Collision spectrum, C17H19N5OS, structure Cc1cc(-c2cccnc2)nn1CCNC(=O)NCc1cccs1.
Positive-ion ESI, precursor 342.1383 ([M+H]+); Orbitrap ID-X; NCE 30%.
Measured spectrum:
tall [over 30%]: 97.010 [C5H5S+] / 229.108 [C12H13N4O+]
medium [5 to 30%]: 161.059 / 183.058 [C8H11N2OS+] / 203.129 [C11H15N4+]
short [up to 5%]: 160.087 [C9H10N3+]
